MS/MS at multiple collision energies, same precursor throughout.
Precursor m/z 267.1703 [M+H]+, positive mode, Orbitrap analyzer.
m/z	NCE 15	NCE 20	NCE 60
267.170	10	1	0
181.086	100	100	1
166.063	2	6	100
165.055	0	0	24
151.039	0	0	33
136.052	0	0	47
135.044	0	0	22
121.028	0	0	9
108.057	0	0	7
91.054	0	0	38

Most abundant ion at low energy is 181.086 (C10H13O3+); at high energy it is 166.063 (C9H10O3+).
Question: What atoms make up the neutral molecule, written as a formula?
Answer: C14H22N2O3
Question: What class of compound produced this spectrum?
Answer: Benzene and substituted derivatives / Phenylmethylamines
Question: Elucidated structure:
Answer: COc1ccc(CN2CCNCC2)c(OC)c1OC
Question: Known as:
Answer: Trimetazidine
